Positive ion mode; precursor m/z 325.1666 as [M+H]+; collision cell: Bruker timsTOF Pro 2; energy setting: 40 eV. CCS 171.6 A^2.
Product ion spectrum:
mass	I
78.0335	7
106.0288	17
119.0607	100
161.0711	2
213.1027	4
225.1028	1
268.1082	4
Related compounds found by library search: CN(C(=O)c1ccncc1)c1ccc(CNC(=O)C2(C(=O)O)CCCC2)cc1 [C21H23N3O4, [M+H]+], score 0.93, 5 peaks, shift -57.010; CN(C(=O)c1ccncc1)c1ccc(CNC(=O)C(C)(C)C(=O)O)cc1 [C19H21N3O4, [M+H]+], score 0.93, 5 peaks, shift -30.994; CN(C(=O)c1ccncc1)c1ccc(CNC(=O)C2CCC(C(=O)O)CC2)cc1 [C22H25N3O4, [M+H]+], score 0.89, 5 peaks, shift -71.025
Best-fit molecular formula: C18H20N4O2
What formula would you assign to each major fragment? 268.1082 C15H14N3O2+; 213.1027 C13H13N2O+; 119.0607 C7H7N2+; 106.0288 C6H4NO+; 78.0335 C5H4N+
Total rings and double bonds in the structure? 11
Proposed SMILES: C=CCNC(=O)NCc1ccc(N(C)C(=O)c2ccncc2)cc1
